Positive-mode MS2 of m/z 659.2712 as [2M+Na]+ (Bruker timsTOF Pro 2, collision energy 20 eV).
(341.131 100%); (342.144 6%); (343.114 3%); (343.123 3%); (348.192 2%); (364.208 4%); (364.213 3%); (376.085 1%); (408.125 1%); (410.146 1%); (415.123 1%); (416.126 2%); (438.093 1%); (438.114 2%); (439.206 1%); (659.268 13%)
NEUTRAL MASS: 318.1402
FORMULA: C17H22N2O2S
